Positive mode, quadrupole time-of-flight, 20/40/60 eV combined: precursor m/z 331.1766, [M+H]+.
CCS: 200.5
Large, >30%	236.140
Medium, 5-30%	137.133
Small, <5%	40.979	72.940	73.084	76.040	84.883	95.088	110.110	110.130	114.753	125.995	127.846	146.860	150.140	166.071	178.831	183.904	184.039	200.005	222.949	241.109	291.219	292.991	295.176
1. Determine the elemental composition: C17H22N4O3
2. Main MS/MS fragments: 236.140 C12H18N3O2+
3. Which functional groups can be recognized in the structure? amide, methoxy, pyridine, pyrrolidine, pyrazole
4. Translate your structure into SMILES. CCc1cc(C(=O)N2CC(OC)CC2COc2cccnc2)[nH]n1
